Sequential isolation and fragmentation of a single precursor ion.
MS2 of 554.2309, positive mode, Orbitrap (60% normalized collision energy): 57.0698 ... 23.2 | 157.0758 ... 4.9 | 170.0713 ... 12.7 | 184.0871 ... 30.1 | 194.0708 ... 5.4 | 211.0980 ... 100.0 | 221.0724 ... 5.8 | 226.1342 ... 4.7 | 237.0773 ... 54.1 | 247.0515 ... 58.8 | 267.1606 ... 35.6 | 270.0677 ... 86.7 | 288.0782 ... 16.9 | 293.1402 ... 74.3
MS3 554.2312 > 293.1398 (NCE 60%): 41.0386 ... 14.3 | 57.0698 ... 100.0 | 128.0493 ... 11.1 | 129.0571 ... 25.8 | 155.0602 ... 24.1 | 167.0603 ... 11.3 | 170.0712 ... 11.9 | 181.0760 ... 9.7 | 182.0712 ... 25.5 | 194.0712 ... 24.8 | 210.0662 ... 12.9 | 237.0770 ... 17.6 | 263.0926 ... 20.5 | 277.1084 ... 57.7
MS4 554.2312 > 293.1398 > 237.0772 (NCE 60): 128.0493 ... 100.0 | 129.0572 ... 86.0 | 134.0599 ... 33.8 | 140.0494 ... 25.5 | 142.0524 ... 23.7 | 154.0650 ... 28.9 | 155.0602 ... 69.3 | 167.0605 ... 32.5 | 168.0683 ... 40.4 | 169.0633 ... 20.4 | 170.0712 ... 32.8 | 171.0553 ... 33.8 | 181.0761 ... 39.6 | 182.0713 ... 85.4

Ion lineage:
C30H29FN7O3+ -(C13H12FN3O2)-> C17H17N4O+ -(C4H8)-> C13H9N4O+
adduct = [M+H]+
formula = C30H28FN7O3
smiles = CNC(=O)c1cc(Oc2ccc(NC(=O)Nc3cc(C(C)(C)C)nn3-c3ccc4ncccc4c3)c(F)c2)ccn1
name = Rebastinib
